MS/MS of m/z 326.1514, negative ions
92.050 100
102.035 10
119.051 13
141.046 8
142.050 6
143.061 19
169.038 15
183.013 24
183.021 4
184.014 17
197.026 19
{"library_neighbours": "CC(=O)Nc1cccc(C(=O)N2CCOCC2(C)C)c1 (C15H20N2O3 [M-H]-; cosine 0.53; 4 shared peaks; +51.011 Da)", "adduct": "[M-H]-", "formula": "C18H21N3O3", "precursor_ion": "C18H20N3O3-", "smiles": "O=C(O)CCC1CCCN(C(=O)c2cncn2-c2ccccc2)C1", "name": "3-[1-(1-phenyl-1H-imidazole-5-carbonyl)piperidin-3-yl]propanoic acid", "instrument": "Bruker timsTOF Pro 2", "collision_energy": "60 eV", "ccs": "184.6"}
